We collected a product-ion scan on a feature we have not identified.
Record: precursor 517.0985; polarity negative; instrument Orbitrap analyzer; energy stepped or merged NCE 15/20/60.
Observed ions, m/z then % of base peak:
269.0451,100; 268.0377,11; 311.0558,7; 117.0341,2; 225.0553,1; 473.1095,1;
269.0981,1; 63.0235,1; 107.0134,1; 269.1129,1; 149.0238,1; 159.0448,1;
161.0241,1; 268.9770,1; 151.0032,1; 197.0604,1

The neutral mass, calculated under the [M-H]- assumption, is 517.0985 + 1.0073 = 518.1058 Da.
5 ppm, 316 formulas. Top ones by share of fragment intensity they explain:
C24H21F3N4O2S2 -0.1 ppm, 100%
C18H15FN10O8 -0.1 ppm, 100%
C24H22O13 -0.5 ppm, 99%
C20H18F4N4O8 -0.6 ppm, 100%
Equal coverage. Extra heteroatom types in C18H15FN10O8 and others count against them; C24H22O13 stands (-0.5 ppm, RDBE 14).
Candidate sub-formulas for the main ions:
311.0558 C17H11O6-, loss of C7H10O7
269.0451 C15H9O5-, loss of C9H12O8
268.0377 C15H8O5-, loss of C9H13O8
The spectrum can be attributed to 6''-Malonylcosmosiin, C24H22O13, O=C(O)CC(=O)OCC1OC(Oc2cc(O)c3c(=O)cc(-c4ccc(O)cc4)oc3c2)C(O)C(O)C1O.
From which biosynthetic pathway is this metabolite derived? Shikimates and Phenylpropanoids > Flavonoids
Which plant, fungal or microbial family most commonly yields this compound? Asteraceae
